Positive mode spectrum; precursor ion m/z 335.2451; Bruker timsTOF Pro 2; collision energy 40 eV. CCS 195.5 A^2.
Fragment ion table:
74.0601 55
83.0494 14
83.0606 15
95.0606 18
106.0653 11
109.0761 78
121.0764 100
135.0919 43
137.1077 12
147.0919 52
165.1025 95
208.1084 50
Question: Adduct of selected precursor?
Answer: [M+H]+
Question: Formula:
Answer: C18H30N4O2
Question: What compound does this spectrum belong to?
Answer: 3-(3-tert-butylcyclobutyl)-1-[2-(1-methyl-1H-pyrazol-5-yl)oxan-4-yl]urea
Question: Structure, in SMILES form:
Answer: Cn1nccc1C1CC(NC(=O)NC2CC(C(C)(C)C)C2)CCO1
